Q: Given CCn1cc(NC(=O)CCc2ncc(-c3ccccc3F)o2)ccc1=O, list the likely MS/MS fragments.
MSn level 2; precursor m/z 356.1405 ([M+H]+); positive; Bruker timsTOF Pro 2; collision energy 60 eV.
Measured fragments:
93.045 / 5, 101.039 / 16, 111.056 / 5, 115.054 / 4, 121.045 / 100, 123.024 / 9, 135.061 / 5, 176.051 / 9
